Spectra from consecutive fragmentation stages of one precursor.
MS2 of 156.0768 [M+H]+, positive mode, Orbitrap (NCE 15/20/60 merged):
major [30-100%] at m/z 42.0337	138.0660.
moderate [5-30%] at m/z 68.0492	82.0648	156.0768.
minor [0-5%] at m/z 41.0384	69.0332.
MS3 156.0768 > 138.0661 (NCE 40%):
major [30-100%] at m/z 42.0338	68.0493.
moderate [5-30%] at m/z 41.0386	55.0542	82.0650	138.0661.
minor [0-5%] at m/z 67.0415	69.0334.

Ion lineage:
C6H10N3O2+ -(H2O)-> C6H8N3O+
Formula	C6H9N3O2
Smiles	Cn1cc(CCC(=O)O)nn1
